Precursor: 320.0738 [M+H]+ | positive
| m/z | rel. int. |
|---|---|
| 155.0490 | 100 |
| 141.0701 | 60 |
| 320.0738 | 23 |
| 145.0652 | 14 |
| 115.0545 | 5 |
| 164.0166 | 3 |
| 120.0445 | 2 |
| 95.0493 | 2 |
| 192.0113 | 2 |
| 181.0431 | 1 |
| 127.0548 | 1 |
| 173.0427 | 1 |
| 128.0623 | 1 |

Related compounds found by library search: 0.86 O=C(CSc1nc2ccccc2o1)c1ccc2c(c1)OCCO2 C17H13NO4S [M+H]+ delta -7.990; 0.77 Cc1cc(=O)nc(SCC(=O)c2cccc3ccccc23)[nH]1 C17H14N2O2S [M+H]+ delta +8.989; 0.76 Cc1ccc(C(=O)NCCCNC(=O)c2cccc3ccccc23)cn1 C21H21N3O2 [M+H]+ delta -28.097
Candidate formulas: C19H13NO2S (-0.6 ppm), C10H15FN5O2PS (-0.9 ppm), C11H21Cl2FNO2P (-1.8 ppm), C14H16F3NS2 (-3.5 ppm); 35 CHNOPSFCl formulas within 5 ppm
Write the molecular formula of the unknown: C19H13NO2S
What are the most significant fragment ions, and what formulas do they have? 155.0490 C11H7O+; 141.0701 C11H9+
Inferred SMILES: O=C(CSc1nc2ccccc2o1)c1ccc2ccccc2c1
Which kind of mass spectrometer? Orbitrap ID-X
Collision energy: NCE 20/30/60 merged
